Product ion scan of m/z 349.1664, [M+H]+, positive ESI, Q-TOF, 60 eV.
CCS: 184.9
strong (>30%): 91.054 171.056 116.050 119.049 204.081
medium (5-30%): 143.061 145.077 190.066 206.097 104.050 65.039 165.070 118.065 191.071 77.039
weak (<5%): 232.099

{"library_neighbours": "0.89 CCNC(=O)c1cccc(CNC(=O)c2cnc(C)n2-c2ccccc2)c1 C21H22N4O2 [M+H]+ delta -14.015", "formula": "C20H20N4O2", "groups": "amide; benzene ring; imidazole", "smiles": "CCNC(=O)c1cccc(CNC(=O)c2cncn2-c2ccccc2)c1"}
